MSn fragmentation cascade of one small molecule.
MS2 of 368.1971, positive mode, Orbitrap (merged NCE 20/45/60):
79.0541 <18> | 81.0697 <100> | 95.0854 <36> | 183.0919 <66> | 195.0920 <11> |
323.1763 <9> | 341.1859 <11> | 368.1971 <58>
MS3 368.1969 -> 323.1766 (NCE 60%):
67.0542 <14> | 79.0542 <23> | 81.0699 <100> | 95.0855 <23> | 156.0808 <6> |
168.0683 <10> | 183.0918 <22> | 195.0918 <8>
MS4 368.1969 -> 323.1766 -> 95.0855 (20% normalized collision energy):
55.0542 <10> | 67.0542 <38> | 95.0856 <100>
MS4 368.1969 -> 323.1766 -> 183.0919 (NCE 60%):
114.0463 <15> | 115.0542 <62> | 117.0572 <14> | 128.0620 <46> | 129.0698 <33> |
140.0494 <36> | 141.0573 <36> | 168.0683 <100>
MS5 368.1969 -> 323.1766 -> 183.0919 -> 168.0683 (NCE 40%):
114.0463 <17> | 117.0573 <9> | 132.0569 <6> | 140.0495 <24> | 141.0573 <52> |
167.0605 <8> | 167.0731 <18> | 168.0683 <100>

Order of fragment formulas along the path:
C21H26N3O3+ -(CH3NO)-> C20H23N2O2+ -(C13H12N2O2)-> C7H11+
C21H26N3O3+ -(CH3NO)-> C20H23N2O2+ -(C8H12O2)-> C12H11N2+ -(CH3)-> C11H8N2+
{"adduct": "[M+H]+", "formula": "C21H25N3O3", "class": "Pyrazines", "smiles": "Cc1nc(C)c(-c2ccc(C3CCC(CC(=O)O)CC3)cc2)nc1C(N)=O"}
